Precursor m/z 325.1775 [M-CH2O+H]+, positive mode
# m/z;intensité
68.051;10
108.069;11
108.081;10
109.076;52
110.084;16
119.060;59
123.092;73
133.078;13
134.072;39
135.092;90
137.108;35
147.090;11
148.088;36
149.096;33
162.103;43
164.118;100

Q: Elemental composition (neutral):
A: C18H22N6O2
Q: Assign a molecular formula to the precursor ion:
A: C17H21N6O+
Q: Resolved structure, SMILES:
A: Cc1ccnc(-c2noc(CNC3CCOC3c3cnn(C)c3C)n2)c1
Q: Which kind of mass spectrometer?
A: Bruker timsTOF Pro 2
Q: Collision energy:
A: 40 eV
Q: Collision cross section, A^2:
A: 170.6
